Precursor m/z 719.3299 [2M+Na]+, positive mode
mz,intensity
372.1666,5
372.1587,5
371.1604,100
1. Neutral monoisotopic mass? 348.1710
2. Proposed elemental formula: C16H21FN6O2
3. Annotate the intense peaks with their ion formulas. 371.1604 C16H21FN6NaO2+
4. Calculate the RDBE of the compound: 9
5. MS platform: Bruker timsTOF Pro 2
6. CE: 20 eV
7. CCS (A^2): 254.0
